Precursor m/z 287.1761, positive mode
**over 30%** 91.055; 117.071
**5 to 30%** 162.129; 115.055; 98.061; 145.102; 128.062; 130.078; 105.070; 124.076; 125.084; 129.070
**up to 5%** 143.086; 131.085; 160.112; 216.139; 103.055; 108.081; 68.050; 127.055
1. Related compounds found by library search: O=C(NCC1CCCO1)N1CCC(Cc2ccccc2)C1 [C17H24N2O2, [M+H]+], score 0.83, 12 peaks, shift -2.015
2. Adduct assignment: [M+H]+
3. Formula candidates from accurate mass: C10H22N8S (0.0 ppm), C17H22N2O2 (+2.4 ppm), C7H20F2N8O2 (+3.8 ppm), C7H23FN8OS (-4.0 ppm), C14H26N2O2S (-9.3 ppm); 16 CHNOPSFCl formulas within 10 ppm
4. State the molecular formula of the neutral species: C17H22N2O2
5. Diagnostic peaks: 91.055 = benzyl/tropylium
6. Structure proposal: CN1CC(C(=O)N2CCC(Cc3ccccc3)C2)CC1=O
7. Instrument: Bruker timsTOF Pro 2
8. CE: 60 eV
9. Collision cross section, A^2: 169.8
